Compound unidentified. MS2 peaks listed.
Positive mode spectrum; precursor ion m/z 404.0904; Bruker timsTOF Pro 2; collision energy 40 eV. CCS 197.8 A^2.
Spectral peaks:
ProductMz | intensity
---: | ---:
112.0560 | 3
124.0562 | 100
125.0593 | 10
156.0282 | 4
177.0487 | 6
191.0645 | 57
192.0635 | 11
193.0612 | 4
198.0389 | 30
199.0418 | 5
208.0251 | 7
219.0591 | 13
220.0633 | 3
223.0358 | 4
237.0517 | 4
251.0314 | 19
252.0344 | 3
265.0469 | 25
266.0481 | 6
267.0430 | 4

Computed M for [M+H]+: 404.0904 - 1.0073 = 403.0831
Taking C19H18FN3O2S2 from the 197 candidates at 10 ppm (+1.7 ppm error, RDBE 12).
Working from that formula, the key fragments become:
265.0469 C12H13N2OS2+, loss of C7H6FNO
237.0517 C11H13N2S2+, loss of C8H6FNO2
223.0358 C10H11N2S2+, loss of C9H8FNO2
219.0591 C11H11N2OS+, loss of C8H8FNOS
198.0389 C9H9FNOS+, loss of C10H10N2OS
156.0282 C7H7FNS+, loss of C12H12N2O2S
124.0562 C7H7FN+, loss of C12H12N2O2S2
Assign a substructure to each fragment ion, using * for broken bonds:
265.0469 *CSCc1nc2sc3c(c2c(=O)[nH]1)CCCC3
219.0591 *Cc1nc2sc3c(c2c(=O)[nH]1)CCCC3
198.0389 *CSCC(=O)Nc1ccc(F)cc1
Annotation: c12c(sc3nc(CSCC(=O)Nc4ccc(F)cc4)[nH]c(=O)c13)CCCC2, C19H18FN3O2S2
